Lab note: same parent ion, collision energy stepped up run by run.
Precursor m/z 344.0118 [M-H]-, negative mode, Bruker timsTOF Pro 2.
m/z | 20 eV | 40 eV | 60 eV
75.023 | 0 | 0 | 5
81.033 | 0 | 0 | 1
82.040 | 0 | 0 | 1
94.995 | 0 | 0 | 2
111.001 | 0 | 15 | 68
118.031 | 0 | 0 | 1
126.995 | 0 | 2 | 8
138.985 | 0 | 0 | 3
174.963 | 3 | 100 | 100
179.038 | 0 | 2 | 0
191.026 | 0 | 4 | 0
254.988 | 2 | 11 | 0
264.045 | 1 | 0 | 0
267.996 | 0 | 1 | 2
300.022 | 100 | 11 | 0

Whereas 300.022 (C11H11ClN3O3S-) is the most intense fragment under gentle conditions, 174.963 (C6H4ClO2S-) prevails under harsh ones.
fragments	300.022 C11H11ClN3O3S-, 174.963 C6H4ClO2S-, 111.001 C6H4Cl-
formula	C12H12ClN3O5S
smiles	O=C(O)c1ccc(S(=O)(=O)Nc2cnn(CCO)c2)cc1Cl
